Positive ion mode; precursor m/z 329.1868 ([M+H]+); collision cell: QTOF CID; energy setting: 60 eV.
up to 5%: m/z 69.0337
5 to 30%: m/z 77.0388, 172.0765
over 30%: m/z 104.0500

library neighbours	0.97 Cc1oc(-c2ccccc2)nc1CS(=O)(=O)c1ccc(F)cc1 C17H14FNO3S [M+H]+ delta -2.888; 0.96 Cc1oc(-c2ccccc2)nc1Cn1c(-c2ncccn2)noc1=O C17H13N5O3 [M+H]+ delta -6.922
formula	C19H24N2O3
smiles	Cc1oc(-c2ccccc2)nc1CN1C(C)CC(C(=O)O)CC1C
name	2,6-dimethyl-1-[(5-methyl-2-phenyl-1,3-oxazol-4-yl)methyl]piperidine-4-carboxylic acid
